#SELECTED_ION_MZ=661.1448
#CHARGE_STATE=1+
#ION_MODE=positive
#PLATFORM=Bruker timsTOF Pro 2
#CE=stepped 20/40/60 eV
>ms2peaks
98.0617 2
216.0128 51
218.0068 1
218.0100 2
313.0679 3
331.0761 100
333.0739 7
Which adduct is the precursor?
[2M+H]+
Neutral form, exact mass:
330.0686
What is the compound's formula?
C13H15FN2O5S
Assign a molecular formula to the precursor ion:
C26H31F2N4O10S2+
Can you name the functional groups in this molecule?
carboxylic acid; amide; sulfonamide; benzene ring; pyrrolidine; aryl fluoride
Name:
1-[4-fluoro-3-(methylsulfamoyl)benzoyl]pyrrolidine-3-carboxylic acid
Proposed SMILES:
C1CN(C(=O)c2ccc(F)c(S(=O)(=O)NC)c2)CC1C(=O)O
